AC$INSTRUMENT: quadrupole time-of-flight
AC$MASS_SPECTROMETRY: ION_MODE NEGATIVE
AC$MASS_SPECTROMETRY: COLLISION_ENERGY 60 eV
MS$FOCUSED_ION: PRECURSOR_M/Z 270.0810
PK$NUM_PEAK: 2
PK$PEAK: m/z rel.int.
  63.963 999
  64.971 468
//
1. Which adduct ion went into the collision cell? [M-H]-
2. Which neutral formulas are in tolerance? C12H17NO4S (+1.7 ppm), C7H12F3N5O3 (-3.5 ppm), C16H9N5 (+9.2 ppm); 23 CHNOPSFCl formulas within 10 ppm
3. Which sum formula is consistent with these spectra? C12H17NO4S
4. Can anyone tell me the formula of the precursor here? C12H16NO4S-
5. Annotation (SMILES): O=S(=O)(c1cc(C(=O)O)ccc1C)N(CC)CC
